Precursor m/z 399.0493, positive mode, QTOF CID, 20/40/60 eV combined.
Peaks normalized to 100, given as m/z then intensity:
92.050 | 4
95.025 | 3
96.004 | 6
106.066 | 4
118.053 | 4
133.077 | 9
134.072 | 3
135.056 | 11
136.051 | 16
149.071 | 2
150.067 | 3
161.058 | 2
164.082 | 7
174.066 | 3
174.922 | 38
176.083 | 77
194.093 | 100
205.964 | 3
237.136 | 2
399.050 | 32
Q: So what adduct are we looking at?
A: [M+H]+
Q: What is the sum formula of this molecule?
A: C15H19BrN4O2S
Q: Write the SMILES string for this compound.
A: CN(Cc1ccc(Br)s1)C(=O)Nc1cc(C2CCCO2)nn1C
Q: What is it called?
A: 3-[(5-bromothiophen-2-yl)methyl]-3-methyl-1-[1-methyl-3-(oxolan-2-yl)-1H-pyrazol-5-yl]urea
